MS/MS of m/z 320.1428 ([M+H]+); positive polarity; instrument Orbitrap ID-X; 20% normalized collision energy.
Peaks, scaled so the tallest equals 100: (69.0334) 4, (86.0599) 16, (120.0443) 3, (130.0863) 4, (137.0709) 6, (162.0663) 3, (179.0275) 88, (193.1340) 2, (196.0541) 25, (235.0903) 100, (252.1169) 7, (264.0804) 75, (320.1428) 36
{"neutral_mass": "319.1354", "precursor_ion": "C16H22N3O2S+", "formula": "C16H21N3O2S", "name": "N-tert-butyl-4-{[(cyclopropylcarbonyl)carbamothioyl]amino}benzamide", "smiles": "CC(C)(C)NC(=O)c1ccc(NC(=S)NC(=O)C2CC2)cc1"}
